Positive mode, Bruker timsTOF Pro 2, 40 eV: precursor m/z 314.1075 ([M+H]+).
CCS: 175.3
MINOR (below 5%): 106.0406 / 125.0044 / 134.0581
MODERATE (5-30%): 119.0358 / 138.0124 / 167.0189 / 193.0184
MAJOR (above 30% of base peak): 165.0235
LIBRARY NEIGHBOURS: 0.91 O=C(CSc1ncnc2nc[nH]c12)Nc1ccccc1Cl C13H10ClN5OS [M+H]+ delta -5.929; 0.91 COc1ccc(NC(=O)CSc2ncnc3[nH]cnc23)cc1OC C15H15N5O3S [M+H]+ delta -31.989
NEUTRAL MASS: 313.0997
FORMULA: C15H15N5OS
SMILES: n1c[nH]c2c(SCC(=O)Nc3cccc(CC)c3)ncnc12
